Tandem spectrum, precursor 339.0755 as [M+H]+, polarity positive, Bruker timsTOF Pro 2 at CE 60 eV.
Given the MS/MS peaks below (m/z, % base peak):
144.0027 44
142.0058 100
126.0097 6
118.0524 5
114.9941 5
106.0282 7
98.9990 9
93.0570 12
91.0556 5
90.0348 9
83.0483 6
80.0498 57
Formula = C15H15ClN2O5
Name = 2-[2-chloro-4-(4-cyanooxane-4-amido)phenoxy]acetic acid
Smiles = N#CC1(C(=O)Nc2ccc(OCC(=O)O)c(Cl)c2)CCOCC1
